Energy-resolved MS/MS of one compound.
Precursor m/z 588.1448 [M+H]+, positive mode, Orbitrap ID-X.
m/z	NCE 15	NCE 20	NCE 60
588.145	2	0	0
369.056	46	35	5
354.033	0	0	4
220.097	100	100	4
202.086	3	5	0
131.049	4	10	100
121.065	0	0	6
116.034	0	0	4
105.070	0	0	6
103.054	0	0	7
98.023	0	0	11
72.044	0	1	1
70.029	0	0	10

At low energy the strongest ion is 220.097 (C12H14NO3+), but at high energy 131.049 (C9H7O+) outgrows it.
Which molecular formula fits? C32H27Cl2N3O4. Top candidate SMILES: c1cc(OC)cc2ccc(-c3cc(-c4cc(Cl)cc(Cl)c4)nn3C(C)c3ccc(C(=O)NCCC(=O)O)cc3)cc12.
